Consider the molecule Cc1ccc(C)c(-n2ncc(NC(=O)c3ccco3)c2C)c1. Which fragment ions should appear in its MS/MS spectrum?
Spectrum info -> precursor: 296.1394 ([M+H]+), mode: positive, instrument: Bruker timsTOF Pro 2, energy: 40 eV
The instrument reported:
[95.014,999]
[158.097,410]
[146.097,319]
[105.071,271]
[201.126,145]
[170.085,134]
[186.101,124]
[185.107,115]
CCS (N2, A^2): 173.8
